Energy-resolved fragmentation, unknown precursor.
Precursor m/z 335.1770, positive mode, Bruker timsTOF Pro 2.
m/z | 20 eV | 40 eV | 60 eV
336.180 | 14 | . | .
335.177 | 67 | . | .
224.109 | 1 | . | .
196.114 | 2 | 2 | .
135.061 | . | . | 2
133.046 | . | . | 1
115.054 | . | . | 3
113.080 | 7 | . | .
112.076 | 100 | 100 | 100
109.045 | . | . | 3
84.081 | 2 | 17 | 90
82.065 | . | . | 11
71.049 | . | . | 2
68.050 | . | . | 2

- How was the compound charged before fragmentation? [M+H]+
- Peak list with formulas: 112.076 C6H10NO+; 84.081 C5H10N+; 82.065 C5H8N+
- Top-ranked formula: C18H23FN2O3
- Structure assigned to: rac-6-[(2R,3R)-2-(3-fluorophenyl)-3-methylmorpholine-4-carbonyl]-1-methylpiperidin-2-one
- Resolved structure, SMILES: CC1C(c2cccc(F)c2)OCCN1C(=O)C1CCCC(=O)N1C
